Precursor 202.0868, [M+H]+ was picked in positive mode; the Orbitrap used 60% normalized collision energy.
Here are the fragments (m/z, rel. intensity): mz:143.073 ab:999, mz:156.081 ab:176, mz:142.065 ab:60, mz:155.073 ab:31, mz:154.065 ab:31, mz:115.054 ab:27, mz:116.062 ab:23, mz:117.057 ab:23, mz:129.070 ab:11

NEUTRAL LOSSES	CH2O2 (formic acid (or H2O + CO)) to 156.081; C2H4O2 (acetic acid) to 142.065
FORMULA	C12H11NO2
NAME	4-quinolinepropanoic acid
SMILES	O=C(O)CCc1ccnc2ccccc12
